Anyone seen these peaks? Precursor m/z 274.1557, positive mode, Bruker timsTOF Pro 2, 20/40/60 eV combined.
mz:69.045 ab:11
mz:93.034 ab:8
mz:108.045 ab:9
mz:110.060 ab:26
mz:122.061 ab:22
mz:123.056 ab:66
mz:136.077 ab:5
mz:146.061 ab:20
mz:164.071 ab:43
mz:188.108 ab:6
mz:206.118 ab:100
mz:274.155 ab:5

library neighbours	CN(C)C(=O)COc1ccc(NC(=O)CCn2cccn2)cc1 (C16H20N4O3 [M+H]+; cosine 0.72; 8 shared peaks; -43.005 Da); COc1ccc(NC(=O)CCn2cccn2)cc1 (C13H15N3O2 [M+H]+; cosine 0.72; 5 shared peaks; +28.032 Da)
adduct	[M+H]+
formula	C15H19N3O2
precursor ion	C15H20N3O2+
groups	amide, benzene ring, pyrazole
smiles	CC(C)Oc1ccc(NC(=O)CCn2cccn2)cc1
